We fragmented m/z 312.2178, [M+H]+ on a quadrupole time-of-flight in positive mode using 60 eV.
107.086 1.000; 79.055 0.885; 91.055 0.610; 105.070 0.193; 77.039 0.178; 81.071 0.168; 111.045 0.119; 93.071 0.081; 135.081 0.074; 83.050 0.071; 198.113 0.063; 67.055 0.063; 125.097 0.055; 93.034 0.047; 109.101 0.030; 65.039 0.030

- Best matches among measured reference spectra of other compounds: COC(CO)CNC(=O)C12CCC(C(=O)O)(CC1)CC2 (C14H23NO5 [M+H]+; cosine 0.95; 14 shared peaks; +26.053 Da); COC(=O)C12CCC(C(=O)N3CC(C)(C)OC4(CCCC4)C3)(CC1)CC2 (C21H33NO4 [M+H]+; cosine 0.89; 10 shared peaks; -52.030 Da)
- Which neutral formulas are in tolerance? C10H29N7O2S (+0.6 ppm), C17H29NO4 (+2.8 ppm), C15H31F2NOS (+3.5 ppm), C17H30ClN3 (-7.4 ppm), C10H26FN7O3 (+7.7 ppm); 12 CHNOPSFCl formulas within 10 ppm
- Which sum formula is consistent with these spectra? C17H29NO4
- Molecular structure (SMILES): CCCC(CNC(=O)C12CCC(C(=O)O)(CC1)CC2)OCC
